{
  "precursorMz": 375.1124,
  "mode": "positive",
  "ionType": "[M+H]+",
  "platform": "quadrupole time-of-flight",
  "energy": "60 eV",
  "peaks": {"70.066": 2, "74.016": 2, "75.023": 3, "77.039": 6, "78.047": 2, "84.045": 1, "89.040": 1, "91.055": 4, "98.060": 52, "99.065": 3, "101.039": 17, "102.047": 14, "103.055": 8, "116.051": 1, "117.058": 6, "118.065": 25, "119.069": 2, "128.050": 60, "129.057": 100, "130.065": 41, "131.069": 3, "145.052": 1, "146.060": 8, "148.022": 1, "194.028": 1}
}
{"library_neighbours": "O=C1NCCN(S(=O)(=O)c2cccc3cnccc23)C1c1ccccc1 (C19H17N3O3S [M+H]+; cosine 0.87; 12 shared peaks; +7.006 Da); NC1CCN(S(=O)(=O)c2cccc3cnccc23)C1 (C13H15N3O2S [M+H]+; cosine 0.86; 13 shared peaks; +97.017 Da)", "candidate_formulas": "C17H18N4O4S (+0.7 ppm), C20H15ClN6 (+1.2 ppm), C15H25Cl2FO5 (-3.2 ppm), C9H16F6N4O5 (+7.0 ppm); 136 CHNOPSFCl formulas within 10 ppm", "formula": "C17H18N4O4S", "fragments": "130.065 C9H8N+, 129.057 C9H7N+, 128.050 C9H6N+, 98.060 C5H8NO+, 77.039 C6H5+", "smiles": "Cc1noc(C2C(C)OCCN2S(=O)(=O)c2cnc3ccccc3c2)n1"}
